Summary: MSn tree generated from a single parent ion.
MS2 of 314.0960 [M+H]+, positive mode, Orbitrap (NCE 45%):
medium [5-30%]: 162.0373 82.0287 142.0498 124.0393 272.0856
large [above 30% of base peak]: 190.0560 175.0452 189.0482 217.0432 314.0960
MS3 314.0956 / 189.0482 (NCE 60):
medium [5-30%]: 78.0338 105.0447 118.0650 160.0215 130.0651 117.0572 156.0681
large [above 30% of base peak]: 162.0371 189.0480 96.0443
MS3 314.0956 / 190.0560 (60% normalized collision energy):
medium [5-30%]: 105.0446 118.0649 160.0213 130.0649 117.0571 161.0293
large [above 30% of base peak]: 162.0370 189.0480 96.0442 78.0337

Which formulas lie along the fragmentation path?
C16H16N3O2S+, minus C6H7NO2 gives C10H9N2S+
C16H16N3O2S+, minus C6H6NO2 gives C10H10N2S+
Question: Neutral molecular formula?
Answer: C16H15N3O2S
Question: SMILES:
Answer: c1(-c2cc(CNC(=O)c3c(C)noc3C)ccn2)cccs1
